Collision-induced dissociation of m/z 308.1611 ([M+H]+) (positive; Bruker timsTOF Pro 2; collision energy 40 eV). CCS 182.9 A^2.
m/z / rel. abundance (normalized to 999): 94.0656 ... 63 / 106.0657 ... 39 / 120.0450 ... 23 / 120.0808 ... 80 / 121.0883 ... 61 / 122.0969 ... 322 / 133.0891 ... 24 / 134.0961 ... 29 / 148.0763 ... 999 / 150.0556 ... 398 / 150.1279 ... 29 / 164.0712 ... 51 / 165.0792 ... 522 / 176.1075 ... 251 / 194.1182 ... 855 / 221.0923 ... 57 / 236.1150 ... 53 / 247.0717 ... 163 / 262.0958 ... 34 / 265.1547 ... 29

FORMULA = C15H21N3O4
SMILES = CCN(CC)c1ccc(C(=O)OC(C)C(=O)NC(N)=O)cc1
